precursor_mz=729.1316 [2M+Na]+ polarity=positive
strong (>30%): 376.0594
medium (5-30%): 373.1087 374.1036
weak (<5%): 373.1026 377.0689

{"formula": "C14H15F4NO3S", "groups": "amide, sulfone, benzene ring, trifluoromethyl, aryl fluoride", "smiles": "O=C(NCC1CCS(=O)(=O)CC1)c1ccc(F)c(C(F)(F)F)c1", "name": "N-[(1,1-dioxo-1lambda6-thian-4-yl)methyl]-4-fluoro-3-(trifluoromethyl)benzamide", "instrument": "Bruker timsTOF Pro 2", "collision_energy": "20 eV", "ccs": "236.8"}
